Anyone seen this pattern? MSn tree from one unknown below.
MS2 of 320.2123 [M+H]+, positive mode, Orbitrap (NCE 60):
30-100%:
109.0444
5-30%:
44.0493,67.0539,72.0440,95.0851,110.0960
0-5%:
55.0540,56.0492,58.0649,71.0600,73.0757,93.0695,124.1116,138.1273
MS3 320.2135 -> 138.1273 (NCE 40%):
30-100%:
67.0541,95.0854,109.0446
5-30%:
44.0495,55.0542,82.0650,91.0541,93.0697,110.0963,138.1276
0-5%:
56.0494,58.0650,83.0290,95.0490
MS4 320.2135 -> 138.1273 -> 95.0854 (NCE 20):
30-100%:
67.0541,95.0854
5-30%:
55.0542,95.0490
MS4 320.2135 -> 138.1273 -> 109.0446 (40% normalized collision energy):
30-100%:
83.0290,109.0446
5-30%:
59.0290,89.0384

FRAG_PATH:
C18H27FN3O+ -(C9H11FN2O)-> C9H16N+ -(C2H5N)-> C7H11+
Formula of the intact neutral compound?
C18H26FN3O
Give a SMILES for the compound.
O=C(CN1CCNCC12CCCCC2)NCc1ccc(F)cc1
